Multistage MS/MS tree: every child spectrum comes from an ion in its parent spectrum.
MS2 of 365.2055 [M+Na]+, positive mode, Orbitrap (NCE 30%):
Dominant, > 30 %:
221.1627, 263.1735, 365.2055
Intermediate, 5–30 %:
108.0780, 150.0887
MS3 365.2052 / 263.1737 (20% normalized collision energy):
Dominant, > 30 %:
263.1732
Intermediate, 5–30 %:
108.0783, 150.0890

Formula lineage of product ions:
C17H30N2NaO5+, minus C4H6O3 gives C13H24N2NaO2+
{"formula": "C17H30N2O5", "smiles": "CCOC(=O)C1OC1C(=O)NC(CC(C)C)C(=O)NCCC(C)C", "name": "Aloxistatin"}
